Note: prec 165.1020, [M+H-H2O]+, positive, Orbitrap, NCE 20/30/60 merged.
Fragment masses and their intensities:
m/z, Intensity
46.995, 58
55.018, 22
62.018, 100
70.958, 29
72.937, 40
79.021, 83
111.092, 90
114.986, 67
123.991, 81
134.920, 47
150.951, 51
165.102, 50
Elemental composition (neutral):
C9H14N2O2
Give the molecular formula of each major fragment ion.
111.092 C6H11N2+; 55.018 C3H3O+
Groups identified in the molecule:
carboxylic acid; pyrazole
Structure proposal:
Cc1nn(CCC(=O)O)c(C)c1C
What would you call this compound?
3-(3,4,5-trimethyl-1H-pyrazol-1-yl)propanoic acid
